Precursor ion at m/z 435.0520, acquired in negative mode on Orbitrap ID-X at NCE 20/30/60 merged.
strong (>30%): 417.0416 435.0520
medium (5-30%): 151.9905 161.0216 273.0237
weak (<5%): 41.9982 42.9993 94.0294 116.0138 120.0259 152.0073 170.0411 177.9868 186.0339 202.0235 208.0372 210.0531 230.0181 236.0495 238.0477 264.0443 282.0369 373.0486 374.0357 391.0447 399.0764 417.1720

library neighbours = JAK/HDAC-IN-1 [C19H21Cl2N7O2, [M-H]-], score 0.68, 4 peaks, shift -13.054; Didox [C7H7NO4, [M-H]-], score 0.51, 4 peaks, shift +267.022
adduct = [M-H]-
formula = C19H13BClF3N2O4
fragments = 417.0416 C19H10BClF3N2O3-; 151.9905 C7H3ClNO-
diagnostic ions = 41.9982 = cyanate
smiles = O=C(Nc1ccc(Cl)cc1B(O)O)c1ccc(Oc2ccc(C(F)(F)F)cc2)nc1
name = HSL-IN-1
